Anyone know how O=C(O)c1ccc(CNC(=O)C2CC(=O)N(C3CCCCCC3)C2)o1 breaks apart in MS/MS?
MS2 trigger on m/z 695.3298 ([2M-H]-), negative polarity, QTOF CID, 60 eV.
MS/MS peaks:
above 30% of base peak at m/z 223.1452 [C12H19N2O2-]	96.0448 [C5H6NO-].
5-30% at m/z 303.1707 [C17H23N2O3-]	206.1193 [C12H16NO2-].
below 5% at m/z 98.0240 [C4H4NO2-].
